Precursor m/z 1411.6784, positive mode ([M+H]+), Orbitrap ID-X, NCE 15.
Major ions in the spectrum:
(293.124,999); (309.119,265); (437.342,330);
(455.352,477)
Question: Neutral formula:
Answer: C66H106O32
Question: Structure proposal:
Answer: CC1OC(OC2C(C)OC(OC3C(OC(=O)C45CCC(C)(C)CC4C4=CCC6C7(C)CCC(OC8OC(C(=O)O)C(O)C(O)C8OC8OC(CO)C(O)C(OC9OC(C)C(O)C(O)C9O)C8O)C(C)(CO)C7CCC6(C)C4(C)CC5)OC(CO)C(O)C3O)C(O)C2O)C(O)C(O)C1O
